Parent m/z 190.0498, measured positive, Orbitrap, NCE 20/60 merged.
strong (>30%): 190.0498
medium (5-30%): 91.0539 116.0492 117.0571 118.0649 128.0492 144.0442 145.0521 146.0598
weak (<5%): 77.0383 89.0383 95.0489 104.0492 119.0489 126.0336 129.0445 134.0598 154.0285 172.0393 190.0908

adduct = [M+H]+
formula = C10H7NO3
smiles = c1(C(=O)O)ccc(O)c2ncccc12
